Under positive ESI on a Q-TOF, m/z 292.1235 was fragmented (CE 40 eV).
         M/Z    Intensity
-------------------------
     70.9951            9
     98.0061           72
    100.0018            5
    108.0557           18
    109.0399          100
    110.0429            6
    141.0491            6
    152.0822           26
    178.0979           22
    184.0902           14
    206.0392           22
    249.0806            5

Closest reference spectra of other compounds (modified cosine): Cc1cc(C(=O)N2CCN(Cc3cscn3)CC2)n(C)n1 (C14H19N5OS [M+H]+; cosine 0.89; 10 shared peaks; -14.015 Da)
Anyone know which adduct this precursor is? [M+H]+
Possible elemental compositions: C13H17N5OS (+2.9 ppm), C7H19F2N5O3S (-5.0 ppm), C9H17N5O6 (-5.7 ppm); 26 CHNOPSFCl formulas within 10 ppm
Molecular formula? C13H17N5OS
What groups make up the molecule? amide, tertiary amine, piperazine, pyrazole, thiazole
What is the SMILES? Cc1cc(C(=O)N2CCN(Cc3cscn3)CC2)[nH]n1
